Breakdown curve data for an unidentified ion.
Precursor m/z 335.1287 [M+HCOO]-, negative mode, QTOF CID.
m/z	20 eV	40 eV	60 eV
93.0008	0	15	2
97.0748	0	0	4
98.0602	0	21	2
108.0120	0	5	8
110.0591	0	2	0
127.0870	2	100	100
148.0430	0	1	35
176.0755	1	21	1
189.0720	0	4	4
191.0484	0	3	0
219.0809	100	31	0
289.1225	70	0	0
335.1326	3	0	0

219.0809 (C8H15N2O3S-) dominates at low energy and 127.0870 (C6H11N2O-) at high energy.
Fragments	289.1225 C12H21N2O4S-, 219.0809 C8H15N2O3S-, 176.0755 C7H14NO2S-, 148.0430 C5H10NO2S-, 127.0870 C6H11N2O-, 98.0602 C5H8NO-, 93.0008 C2H5O2S-
Formula	C12H22N2O4S
Smiles	CCS(=O)(=O)N1CCCC(C(=O)NC2CC(O)C2)C1
